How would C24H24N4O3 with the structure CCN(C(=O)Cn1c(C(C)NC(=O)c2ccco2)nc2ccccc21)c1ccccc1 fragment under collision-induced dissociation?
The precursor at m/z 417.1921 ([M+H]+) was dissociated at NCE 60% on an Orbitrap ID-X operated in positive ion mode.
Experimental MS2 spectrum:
mz,intensity,formula
79.0540,4,C6H7+
91.0540,46,C7H7+
95.0126,12,C5H3O2+
106.0649,36,C7H8N+
120.0806,7,C8H10N+
132.0806,4,C9H10N+
134.0599,20,C8H8NO+
134.0962,100,C9H12N+
145.0758,16,C9H9N2+
157.0758,52,C10H9N2+
158.0836,3,C10H10N2+
159.0915,5,C10H11N2+
160.0754,3,C10H10NO+
162.0911,41,C10H12NO+
185.0708,10,C11H9N2O+
306.1598,35,C19H20N3O+
